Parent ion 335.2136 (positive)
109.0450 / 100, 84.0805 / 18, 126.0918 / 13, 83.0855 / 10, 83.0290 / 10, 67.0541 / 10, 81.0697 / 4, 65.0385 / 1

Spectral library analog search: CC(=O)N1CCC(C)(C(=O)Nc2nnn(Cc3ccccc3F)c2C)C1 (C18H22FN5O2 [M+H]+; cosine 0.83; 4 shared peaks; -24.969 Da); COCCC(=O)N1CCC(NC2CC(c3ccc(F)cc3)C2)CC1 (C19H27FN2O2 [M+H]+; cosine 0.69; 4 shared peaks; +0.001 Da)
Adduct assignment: [M+H]+
Write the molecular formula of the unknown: C19H27FN2O2
What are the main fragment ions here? 126.0918 C7H12NO+; 109.0450 C7H6F+; 84.0805 C5H10N+
Structurally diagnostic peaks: 109.0450 = fluorobenzyl
Resolved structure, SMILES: CC(C)(C)NC(=O)CC1(C(=O)NCc2ccc(F)cc2)CCCC1
Instrument: Bruker timsTOF Pro 2
Which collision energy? 60 eV
Collision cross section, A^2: 187.6
